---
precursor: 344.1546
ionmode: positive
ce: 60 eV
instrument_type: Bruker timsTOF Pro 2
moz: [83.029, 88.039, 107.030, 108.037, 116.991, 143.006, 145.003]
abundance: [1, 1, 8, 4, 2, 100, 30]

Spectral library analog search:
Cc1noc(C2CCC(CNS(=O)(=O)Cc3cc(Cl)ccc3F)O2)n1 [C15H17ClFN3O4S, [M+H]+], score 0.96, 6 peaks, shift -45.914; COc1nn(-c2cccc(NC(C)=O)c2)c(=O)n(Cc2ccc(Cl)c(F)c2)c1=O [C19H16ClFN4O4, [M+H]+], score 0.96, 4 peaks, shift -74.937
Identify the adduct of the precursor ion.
[M+H]+
Possible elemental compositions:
C16H23ClFN3O2 (+3.0 ppm), C16H25NO5S (+5.8 ppm), C11H26ClN5O3S (+8.3 ppm); 48 CHNOPSFCl formulas within 10 ppm
Based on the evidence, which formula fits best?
C16H23ClFN3O2
What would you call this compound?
N-(butan-2-yl)-2-({[(4-chloro-3-fluorophenyl)methyl](methyl)carbamoyl}amino)propanamide
Proposed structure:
CN(Cc1ccc(Cl)c(F)c1)C(=O)NC(C)C(=O)NC(C)CC
